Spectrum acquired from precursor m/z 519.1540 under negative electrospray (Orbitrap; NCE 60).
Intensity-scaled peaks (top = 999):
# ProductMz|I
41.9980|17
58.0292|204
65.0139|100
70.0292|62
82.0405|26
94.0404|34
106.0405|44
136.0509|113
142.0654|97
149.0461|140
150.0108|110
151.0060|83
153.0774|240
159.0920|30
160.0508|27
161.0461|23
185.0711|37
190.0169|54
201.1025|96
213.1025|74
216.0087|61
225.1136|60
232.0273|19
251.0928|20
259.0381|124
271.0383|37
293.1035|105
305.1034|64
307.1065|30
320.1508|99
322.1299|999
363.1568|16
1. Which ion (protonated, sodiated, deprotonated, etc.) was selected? [M+HCOO]-
2. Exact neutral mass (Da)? 474.1571
3. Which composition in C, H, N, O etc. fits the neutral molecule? C25H23ClN6O2
4. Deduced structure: O=C(CCCc1nnc2c(=O)n(-c3ccc(Cl)cc3)ccn12)NCCc1c[nH]c2ccccc12
5. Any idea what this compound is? 4-[7-(4-CHLOROPHENYL)-8-OXO-7H,8H-[1,2,4]TRIAZOLO[4,3-A]PYRAZIN-3-YL]-N-[2-(1H-INDOL-3-YL)ETHYL]BUTANAMIDE
